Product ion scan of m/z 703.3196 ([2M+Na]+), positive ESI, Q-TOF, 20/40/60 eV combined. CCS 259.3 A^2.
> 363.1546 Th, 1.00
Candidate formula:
C17H20N6O2
Precursor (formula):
C34H40N12NaO4+
